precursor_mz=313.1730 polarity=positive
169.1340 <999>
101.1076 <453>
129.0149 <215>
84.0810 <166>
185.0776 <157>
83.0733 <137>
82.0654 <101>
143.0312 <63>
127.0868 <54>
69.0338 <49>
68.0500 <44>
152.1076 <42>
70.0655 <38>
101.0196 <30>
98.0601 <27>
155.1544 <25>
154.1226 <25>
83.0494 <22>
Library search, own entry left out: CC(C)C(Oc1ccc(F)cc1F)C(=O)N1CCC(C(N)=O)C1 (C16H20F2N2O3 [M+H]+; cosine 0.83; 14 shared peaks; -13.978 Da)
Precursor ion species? [M+H]+
What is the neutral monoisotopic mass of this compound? 312.1649
Possible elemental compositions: C16H22F2N2O2 (+2.5 ppm), C21H25Cl (+4.0 ppm), C14H30FO2PS (-9.9 ppm); 27 CHNOPSFCl formulas within 10 ppm
Identify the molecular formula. C16H22F2N2O2
Fingerprint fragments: 70.0655 = pyrrolinium (proline/pyrrolidine immonium)
SMILES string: CC(C)C(Oc1ccc(F)cc1F)C(=O)N1CCC(CN)C1
Instrument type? Bruker timsTOF Pro 2
Energy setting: 40 eV
CCS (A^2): 169.7
